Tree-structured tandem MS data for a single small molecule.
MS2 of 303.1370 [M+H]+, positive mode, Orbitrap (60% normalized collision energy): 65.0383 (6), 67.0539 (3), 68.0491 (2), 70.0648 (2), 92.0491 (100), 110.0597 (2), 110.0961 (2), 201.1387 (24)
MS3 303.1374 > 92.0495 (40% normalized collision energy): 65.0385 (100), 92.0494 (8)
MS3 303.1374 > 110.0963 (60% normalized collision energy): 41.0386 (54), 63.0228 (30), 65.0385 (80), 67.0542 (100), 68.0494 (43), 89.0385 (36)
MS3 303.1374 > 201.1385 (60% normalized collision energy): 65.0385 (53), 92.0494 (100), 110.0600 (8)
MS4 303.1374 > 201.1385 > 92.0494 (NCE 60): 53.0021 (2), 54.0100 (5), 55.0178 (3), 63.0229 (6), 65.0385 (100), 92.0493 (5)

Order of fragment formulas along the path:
C16H20ClN4+ -(C10H14ClN3)-> C6H6N+
C16H20ClN4+ -(C9H8ClN3)-> C7H12N+
C16H20ClN4+ -(C3H3ClN2)-> C13H17N2+ -(C7H11N)-> C6H6N+
What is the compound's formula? C16H19ClN4. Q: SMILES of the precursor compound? Clc1cnn(C2CC3CCC(C2)N3Cc2cccnc2)c1.
